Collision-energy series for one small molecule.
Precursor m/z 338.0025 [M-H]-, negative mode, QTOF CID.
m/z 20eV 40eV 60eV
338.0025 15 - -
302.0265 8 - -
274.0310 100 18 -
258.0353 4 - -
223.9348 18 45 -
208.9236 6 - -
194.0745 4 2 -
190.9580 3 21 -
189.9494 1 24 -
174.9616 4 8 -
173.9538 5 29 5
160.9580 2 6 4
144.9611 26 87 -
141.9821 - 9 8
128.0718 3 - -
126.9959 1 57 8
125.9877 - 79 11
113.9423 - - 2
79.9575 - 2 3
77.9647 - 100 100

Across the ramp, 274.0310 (C11H13ClNO3S-) is the base peak at the low end and 77.9647 (NO2S-) at the high end.
FORMULA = C12H15Cl2NO4S
SMILES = CC(C)CC(NS(=O)(=O)c1c(Cl)cccc1Cl)C(=O)O
